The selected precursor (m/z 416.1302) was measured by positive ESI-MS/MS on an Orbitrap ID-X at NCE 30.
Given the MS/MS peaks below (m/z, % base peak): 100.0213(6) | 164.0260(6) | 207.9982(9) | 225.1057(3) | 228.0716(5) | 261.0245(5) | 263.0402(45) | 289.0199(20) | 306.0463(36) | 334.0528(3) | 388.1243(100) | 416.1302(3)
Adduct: [M+H]+
Formula: C20H22ClN5OS
Groups: amide; benzene ring; thiazole; aryl chloride
Name: 2-[1-(4-chlorophenyl)-5-methyl-1H-1,2,3-triazol-4-yl]-N-cyclohexyl-4-methyl-1,3-thiazole-5-carboxamide
Smiles: Cc1nc(-c2nnn(-c3ccc(Cl)cc3)c2C)sc1C(=O)NC1CCCCC1
